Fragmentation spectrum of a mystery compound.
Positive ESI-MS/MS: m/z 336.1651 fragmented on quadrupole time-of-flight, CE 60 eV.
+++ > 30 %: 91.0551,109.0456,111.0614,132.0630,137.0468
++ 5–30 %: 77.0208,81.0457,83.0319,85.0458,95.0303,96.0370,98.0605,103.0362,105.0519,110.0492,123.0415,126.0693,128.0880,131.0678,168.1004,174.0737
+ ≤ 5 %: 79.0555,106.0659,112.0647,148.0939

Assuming [M+H]+, subtracting the adduct gives 336.1651 - 1.0073 = 335.1578 Da for the neutral.
Accurate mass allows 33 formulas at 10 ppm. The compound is C13H20F3N5O2 (+2.7 ppm, 5 rings plus double bonds).
Key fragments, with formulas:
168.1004 C7H13F3N+, loss of C6H8N4O2
132.0630 C6H8F2N+, loss of C7H13FN4O2
131.0678 C7H9F2+, loss of C6H12FN5O2
105.0519 C5H7F2+, loss of C8H14FN5O2
103.0362 C5H5F2+, loss of C8H16FN5O2
85.0458 C5H6F+, loss of C8H15F2N5O2
77.0208 C3H3F2+, loss of C10H18FN5O2
Substructures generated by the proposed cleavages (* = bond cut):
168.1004 *N1CCCC(C(F)(F)F)C1C
Name: N-{[5-(methoxymethyl)-4H-1,2,4-triazol-3-yl]methyl}-2-methyl-3-(trifluoromethyl)piperidine-1-carboxamide; Formula: C13H20F3N5O2; SMILES: COCc1nnc(CNC(=O)N2CCCC(C(F)(F)F)C2C)[nH]1
